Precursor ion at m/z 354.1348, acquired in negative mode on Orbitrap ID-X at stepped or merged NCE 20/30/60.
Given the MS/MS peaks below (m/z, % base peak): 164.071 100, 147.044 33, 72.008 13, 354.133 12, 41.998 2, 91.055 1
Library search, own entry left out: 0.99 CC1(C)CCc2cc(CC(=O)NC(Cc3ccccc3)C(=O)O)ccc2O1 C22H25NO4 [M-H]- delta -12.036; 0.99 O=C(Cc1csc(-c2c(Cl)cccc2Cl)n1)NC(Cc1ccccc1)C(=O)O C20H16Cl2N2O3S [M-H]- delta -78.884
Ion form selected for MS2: [M-H]-
Candidate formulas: C20H21NO5 (+0.3 ppm), C12H22F5NO5 (+0.7 ppm), C15H24F3NO3S (-2.3 ppm), C13H24ClF2N5S (+3.3 ppm), C13H23F6NOS (+4.6 ppm); 30 CHNOPSFCl formulas within 5 ppm
Predicted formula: C20H21NO5
Is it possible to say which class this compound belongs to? Carboxylic acids and derivatives
Molecular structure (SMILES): O=C(Cc1ccc2c(c1)OCCCO2)NC(Cc1ccccc1)C(=O)O
